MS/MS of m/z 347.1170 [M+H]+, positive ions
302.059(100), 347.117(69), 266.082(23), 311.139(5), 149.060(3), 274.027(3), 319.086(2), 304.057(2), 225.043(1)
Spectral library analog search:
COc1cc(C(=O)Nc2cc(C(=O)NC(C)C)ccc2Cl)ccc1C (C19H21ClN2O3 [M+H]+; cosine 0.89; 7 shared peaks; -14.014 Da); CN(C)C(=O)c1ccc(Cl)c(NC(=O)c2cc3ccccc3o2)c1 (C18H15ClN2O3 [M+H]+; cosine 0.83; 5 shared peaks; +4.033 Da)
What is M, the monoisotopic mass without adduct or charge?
346.1084
Molecular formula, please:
C18H19ClN2O3
Annotate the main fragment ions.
311.139 C18H19N2O3+, 302.059 C16H13ClNO3+, 266.082 C16H12NO3+
What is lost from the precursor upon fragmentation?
ClH (hydrogen chloride) to 311.139, C2H7N (dimethylamine or ethylamine) to 302.059
Structure, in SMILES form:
CCOc1cccc(C(=O)Nc2cc(C(=O)N(C)C)ccc2Cl)c1
MS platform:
Bruker timsTOF Pro 2
CE:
20 eV
CCS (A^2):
190.9
